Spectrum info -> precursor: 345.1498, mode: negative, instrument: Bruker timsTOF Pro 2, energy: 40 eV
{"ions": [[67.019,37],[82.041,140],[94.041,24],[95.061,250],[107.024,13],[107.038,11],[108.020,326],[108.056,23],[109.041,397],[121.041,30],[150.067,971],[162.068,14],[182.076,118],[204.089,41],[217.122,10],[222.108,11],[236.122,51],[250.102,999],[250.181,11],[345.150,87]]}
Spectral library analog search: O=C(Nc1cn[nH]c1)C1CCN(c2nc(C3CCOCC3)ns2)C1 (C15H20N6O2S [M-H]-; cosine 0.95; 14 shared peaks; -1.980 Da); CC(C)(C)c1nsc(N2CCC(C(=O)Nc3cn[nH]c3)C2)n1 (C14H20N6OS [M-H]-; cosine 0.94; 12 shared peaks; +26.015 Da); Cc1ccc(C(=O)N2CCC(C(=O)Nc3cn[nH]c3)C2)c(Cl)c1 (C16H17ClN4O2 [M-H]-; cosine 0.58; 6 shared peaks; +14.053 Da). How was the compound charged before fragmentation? [M-H]-. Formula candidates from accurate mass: C12H27FN2O6S (-0.9 ppm), C16H22N6OS (-1.5 ppm), C18H25F3OS (-2.2 ppm), C8H21ClF2N10O (+4.2 ppm), C12H24F2N2O7 (+5.5 ppm); 65 CHNOPSFCl formulas within 10 ppm. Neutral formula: C16H22N6OS. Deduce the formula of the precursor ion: C16H21N6OS-. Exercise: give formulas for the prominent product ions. 250.102 C12H16N3OS-, 150.067 C7H8N3O-, 109.041 C5H5N2O-, 108.020 C4H2N3O-, 95.061 C5H7N2-. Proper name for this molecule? 1-(3-cyclohexyl-1,2,4-thiadiazol-5-yl)-N-(1H-pyrazol-4-yl)pyrrolidine-3-carboxamide. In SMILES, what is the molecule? C1CCCC(c2nsc(N3CCC(C(=O)Nc4cn[nH]c4)C3)n2)C1.
